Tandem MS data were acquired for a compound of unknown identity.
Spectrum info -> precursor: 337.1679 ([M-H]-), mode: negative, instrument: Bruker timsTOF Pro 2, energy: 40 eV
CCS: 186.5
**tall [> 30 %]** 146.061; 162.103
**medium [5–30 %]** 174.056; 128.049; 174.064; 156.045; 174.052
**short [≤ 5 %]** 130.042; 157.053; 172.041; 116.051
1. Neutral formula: C19H22N4O2
2. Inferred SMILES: O=C(Nc1cccnc1N1CCCC1)NC1c2ccccc2CC1O
3. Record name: 3-[(1R,2S)-2-hydroxy-2,3-dihydro-1H-inden-1-yl]-1-[2-(pyrrolidin-1-yl)pyridin-3-yl]urea
